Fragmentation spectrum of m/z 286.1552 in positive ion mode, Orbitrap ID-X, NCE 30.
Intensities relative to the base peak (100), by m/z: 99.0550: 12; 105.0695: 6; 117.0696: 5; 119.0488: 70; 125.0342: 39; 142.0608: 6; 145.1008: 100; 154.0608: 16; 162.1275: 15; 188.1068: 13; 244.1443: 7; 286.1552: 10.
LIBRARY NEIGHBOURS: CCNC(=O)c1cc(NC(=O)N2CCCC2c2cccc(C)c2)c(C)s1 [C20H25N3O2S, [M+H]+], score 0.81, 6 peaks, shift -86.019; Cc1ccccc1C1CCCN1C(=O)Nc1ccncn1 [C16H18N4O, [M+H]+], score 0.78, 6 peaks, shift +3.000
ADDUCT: [M+H]+
FORMULA: C16H19N3O2
PRECURSOR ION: C16H20N3O2+
SMILES: Cc1cc(NC(=O)N2CCC(c3ccccc3C)C2)no1
